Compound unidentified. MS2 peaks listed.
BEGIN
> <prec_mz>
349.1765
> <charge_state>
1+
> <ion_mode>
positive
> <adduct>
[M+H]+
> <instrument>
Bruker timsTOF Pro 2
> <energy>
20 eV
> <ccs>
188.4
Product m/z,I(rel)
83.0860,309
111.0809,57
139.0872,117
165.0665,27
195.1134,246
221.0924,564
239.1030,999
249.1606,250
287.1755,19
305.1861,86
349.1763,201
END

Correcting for [M+H]+, the parent compound comes out at 349.1765 - 1.0073 = 348.1692 Da.
Exam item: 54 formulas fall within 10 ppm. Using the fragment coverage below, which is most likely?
C18H24N2O5 +2.0 ppm, 99%
C16H26F2N2O2S +2.6 ppm, 99%
C13H25ClN6O3 +4.5 ppm, 99%
Rather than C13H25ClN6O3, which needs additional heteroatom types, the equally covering C18H24N2O5 is selected (+2.0 ppm, RDBE 8).
Which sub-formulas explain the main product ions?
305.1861 C17H25N2O3+, loss of carbon dioxide (CO2)
249.1606 C14H21N2O2+, loss of C4H4O3
239.1030 C11H15N2O4+, loss of C7H10O
221.0924 C11H13N2O3+, loss of C7H12O2
195.1134 C10H15N2O2+, loss of C8H10O3
139.0872 C7H11N2O+, loss of C11H14O4
111.0809 C7H11O+, loss of C11H14N2O4
83.0860 C6H11+, loss of C12H14N2O5
Answer: C18H24N2O5, COc1ccc(NC(=O)C(C)C(=O)O)cc1NC(=O)C1CCCCC1
